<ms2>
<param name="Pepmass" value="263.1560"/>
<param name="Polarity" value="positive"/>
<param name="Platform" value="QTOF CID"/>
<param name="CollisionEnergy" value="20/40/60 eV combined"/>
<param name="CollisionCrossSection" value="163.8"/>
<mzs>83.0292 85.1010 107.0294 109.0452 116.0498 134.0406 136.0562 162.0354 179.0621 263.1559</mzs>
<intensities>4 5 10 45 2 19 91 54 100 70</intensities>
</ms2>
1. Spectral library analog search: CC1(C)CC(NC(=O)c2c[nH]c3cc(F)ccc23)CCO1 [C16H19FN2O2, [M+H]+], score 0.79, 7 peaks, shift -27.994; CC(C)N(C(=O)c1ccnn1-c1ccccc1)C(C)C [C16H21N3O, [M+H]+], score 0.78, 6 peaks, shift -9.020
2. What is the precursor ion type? [M+H]+
3. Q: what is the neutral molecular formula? C15H19FN2O
4. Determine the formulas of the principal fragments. 179.0621 C9H8FN2O+; 162.0354 C9H5FNO+; 136.0562 C8H7FN+; 134.0406 C8H5FN+; 109.0452 C7H6F+; 85.1010 C6H13+
5. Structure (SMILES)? CC(NC(=O)c1c[nH]c2cc(F)ccc12)C(C)(C)C
